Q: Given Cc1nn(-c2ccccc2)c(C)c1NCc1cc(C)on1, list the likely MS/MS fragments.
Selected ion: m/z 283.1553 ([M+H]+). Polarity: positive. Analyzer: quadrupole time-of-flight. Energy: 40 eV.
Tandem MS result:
77.040, 24 C6H5+
102.047, 25
104.051, 34
107.061, 21 C6H7N2+
118.066, 100
129.058, 22
145.077, 95
169.077, 27 C11H9N2+
170.084, 25 C11H10N2+
171.092, 28 C11H11N2+
183.093, 38 C12H11N2+
186.104, 95 C11H12N3+
187.111, 73
200.119, 55 C12H14N3+
